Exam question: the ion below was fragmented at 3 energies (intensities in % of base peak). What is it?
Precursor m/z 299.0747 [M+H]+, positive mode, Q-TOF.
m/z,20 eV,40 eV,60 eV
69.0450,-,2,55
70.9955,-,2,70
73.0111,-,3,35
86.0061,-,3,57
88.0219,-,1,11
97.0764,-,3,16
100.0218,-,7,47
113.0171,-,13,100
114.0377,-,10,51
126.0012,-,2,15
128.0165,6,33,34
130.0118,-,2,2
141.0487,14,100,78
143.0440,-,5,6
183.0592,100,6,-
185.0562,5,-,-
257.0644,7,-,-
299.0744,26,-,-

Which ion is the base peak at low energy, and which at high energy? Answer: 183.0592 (C8H11N2OS+) and 113.0171 (C4H5N2S+), respectively.
FRAGMENTS	183.0592 C8H11N2OS+; 141.0487 C6H9N2S+; 126.0012 C5H4NOS+; 113.0171 C4H5N2S+; 100.0218 C4H6NS+; 86.0061 C3H4NS+
FORMULA	C10H14N6OS2
SMILES	CCN(C(C)=O)c1nc(CSc2nnc(N)[nH]2)cs1
